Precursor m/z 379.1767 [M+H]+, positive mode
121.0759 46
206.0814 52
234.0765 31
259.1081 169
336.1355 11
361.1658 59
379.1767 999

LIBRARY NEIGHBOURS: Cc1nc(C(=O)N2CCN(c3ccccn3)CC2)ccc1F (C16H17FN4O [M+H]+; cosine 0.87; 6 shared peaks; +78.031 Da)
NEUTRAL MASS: 378.1692
FORMULA: C21H22N4O3
PRECURSOR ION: C21H23N4O3+
SMILES: COc1ccc2nc(C(=O)N3CCN(c4ccccn4)CC3)cc(OC)c2c1
NAME: 4,6-dimethoxy-2-[4-(pyridin-2-yl)piperazine-1-carbonyl]quinoline
INSTRUMENT: Orbitrap ID-X
COLLISION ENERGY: 20% (normalized)
